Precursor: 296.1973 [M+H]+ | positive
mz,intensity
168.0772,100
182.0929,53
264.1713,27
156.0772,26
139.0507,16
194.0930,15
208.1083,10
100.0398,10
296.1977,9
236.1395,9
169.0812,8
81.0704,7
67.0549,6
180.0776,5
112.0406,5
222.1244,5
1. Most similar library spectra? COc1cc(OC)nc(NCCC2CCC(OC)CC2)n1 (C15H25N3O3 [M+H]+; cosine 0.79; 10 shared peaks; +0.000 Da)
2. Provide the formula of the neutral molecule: C15H25N3O3
3. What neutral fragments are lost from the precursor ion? CH4O (methanol) to 264.1713
4. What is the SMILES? COCCC1CCCCN(c2nc(OC)cc(OC)n2)C1
5. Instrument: Bruker timsTOF Pro 2
6. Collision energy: 40 eV
7. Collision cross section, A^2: 165.7
